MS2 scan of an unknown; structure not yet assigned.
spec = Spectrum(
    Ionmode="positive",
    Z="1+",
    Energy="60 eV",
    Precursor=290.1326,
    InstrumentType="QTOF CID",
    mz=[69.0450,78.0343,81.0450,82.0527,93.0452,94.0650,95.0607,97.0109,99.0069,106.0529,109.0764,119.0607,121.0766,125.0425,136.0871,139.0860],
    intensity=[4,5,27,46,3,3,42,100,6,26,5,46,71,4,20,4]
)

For [M+H]+ the neutral molecule weighs 290.1326 - 1.0073 = 289.1253.
Of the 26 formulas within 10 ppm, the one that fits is C15H19N3OS (+1.5 ppm, RDBE 8).
What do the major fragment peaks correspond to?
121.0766 C7H9N2+, loss of C8H11NOS
119.0607 C7H7N2+, loss of C8H13NOS
106.0529 C6H6N2+, loss of C9H14NOS
97.0109 C5H5S+, loss of C10H15N3O
95.0607 C5H7N2+, loss of C10H13NOS
82.0527 C4H6N2+, loss of C11H14NOS
81.0450 C4H5N2+, loss of C11H15NOS
Cleaved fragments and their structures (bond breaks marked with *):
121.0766 *C1CCc2nccn2C1
119.0607 *C1CCc2nccn2C1
106.0529 *CCc1nccn1C*
97.0109 *Cc1cccs1
Formula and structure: C15H19N3OS; CC(Cc1cccs1)C(=O)NC1CCc2nccn2C1
